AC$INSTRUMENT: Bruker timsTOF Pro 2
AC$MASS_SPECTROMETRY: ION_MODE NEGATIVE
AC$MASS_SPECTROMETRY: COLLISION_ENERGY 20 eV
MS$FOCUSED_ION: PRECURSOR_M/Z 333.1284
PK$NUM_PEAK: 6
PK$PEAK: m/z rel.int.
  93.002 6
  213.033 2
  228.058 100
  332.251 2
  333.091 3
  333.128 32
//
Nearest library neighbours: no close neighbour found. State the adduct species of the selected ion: [M-H]-. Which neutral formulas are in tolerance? C17H22N2O3S (+1.7 ppm), C14H26ClF3OS (+3.5 ppm), C14H21ClF2N4O (-4.5 ppm), C9H18F4N6O3 (-5.9 ppm), C8H21F2N6O4P (+8.0 ppm); 62 CHNOPSFCl formulas within 10 ppm. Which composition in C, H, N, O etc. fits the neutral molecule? C17H22N2O3S. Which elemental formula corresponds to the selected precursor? C17H21N2O3S-. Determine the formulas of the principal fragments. 93.002 C2H5O2S-. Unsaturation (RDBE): 8. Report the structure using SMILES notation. CCS(=O)(=O)Nc1ccc(NC(C)c2ccccc2)cc1OC.
